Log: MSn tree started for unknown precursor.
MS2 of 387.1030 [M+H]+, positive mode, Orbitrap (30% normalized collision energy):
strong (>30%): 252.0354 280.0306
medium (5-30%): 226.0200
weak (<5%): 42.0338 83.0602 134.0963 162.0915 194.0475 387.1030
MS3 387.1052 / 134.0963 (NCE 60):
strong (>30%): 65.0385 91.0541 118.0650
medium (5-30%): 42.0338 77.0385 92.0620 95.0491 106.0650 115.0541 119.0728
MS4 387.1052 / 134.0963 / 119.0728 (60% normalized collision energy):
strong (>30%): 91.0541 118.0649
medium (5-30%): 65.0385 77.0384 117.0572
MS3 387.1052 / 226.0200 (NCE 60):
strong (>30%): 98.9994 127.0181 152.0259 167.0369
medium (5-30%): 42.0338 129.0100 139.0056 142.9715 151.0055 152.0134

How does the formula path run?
C19H20ClN4OS+, minus C10H8ClN3OS gives C9H12N+, minus CH3 gives C8H9N+
C19H20ClN4OS+, minus C10H11NO gives C9H9ClN3S+
Chemical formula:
C19H19ClN4OS
Connectivity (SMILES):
Cc1ccc(NC(=O)C(C)Sc2nnc(C)n2-c2cccc(Cl)c2)cc1
